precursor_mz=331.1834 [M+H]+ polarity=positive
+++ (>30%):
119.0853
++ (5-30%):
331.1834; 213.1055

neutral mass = 330.1766
formula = C19H26N2OS
smiles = CCCCCc1c(C)[nH]c(SCc2cc(C)ccc2C)nc1=O
instrument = Orbitrap ID-X
collision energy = NCE 20%
